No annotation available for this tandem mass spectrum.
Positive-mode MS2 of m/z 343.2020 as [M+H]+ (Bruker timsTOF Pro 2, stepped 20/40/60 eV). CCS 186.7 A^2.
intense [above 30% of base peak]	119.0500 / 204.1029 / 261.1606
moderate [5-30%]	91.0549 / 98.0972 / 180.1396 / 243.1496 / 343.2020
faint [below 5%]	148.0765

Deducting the [M+H]+ adduct from the precursor gives 343.2020 - 1.0073 = 342.1947 Da.
formula_candidates=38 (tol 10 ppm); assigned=C20H26N2O3; error=+1.1 ppm; rdbe=9
Explained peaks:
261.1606 C15H21N2O2+, loss of C5H6O
243.1496 C15H19N2O+, loss of C5H8O2
204.1029 C12H14NO2+, loss of C8H13NO
180.1396 C11H18NO+, loss of C9H9NO2
119.0500 C8H7O+, loss of C12H20N2O2
98.0972 C6H12N+, loss of C14H15NO3
91.0549 C7H7+, loss of C13H20N2O3; benzyl/tropylium
Bond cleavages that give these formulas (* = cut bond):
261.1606 *N(CCCNC(=O)C1COc2ccccc21)C1CC1
204.1029 *CCCNC(=O)C1COc2ccccc21
180.1396 *CCCN(C(=O)C1CCC1)C1CC1
119.0500 *C1COc2ccccc21
Correct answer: O=C(NCCCN(C(=O)C1CCC1)C1CC1)C1COc2ccccc21 with formula C20H26N2O3
